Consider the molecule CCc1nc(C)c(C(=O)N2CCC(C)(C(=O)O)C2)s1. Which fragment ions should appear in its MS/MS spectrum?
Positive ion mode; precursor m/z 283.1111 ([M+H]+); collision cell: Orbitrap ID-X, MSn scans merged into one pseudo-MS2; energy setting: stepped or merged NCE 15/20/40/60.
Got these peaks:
strong (>30%): 70.9949 283.1113
medium (5-30%): 56.0494 73.0105 84.0806 126.0371 154.0320
weak (<5%): 67.0541
